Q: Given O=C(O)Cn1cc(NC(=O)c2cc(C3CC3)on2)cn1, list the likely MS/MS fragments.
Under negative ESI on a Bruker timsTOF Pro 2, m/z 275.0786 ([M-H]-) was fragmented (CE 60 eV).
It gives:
Intense | 108.0451 [C6H6NO-]
Moderate | 65.9973 [C3NO-], 108.0198 [C4H2N3O-], 122.0351 [C5H4N3O-]
Faint | 92.0249 [C4H2N3-], 93.0345 [C6H5O-], 133.0412 [C7H5N2O-]
